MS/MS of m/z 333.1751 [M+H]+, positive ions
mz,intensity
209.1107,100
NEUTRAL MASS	332.1671
CANDIDATE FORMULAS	C9H26ClFN8S (+1.4 ppm), C17H30ClO2P (+1.9 ppm), C11H23F3N4O4 (+2.1 ppm), C17H24N4OS (+2.2 ppm); 16 CHNOPSFCl formulas within 5 ppm
FORMULA	C17H24N4OS
PRECURSOR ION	C17H25N4OS+
SMILES	CCc1nc(CN2CCCCC2c2nnc(C3CCC3)o2)cs1
INSTRUMENT	Orbitrap ID-X
COLLISION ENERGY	NCE 20
